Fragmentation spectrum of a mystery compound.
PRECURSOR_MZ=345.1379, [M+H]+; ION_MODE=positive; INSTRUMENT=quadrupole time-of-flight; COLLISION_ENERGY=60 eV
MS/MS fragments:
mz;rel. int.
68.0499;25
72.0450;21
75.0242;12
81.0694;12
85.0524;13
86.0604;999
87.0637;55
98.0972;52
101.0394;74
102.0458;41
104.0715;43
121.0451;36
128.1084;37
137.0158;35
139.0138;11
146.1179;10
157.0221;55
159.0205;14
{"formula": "C16H22ClFN2O3", "smiles": "CC(O)CC1COCCN1C(=O)NCCc1c(F)cccc1Cl"}
